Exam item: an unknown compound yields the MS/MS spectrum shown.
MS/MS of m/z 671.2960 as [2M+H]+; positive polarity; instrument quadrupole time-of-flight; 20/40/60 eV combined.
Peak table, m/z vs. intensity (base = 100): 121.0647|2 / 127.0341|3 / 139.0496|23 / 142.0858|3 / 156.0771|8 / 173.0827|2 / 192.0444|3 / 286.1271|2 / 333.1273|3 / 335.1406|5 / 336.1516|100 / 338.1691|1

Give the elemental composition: C17H19F2N3O2. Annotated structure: COc1cc(C(=O)NCC2(c3c(F)cccc3F)CCC2)nn1C. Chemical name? N-{[1-(2,6-difluorophenyl)cyclobutyl]methyl}-5-methoxy-1-methyl-1H-pyrazole-3-carboxamide.
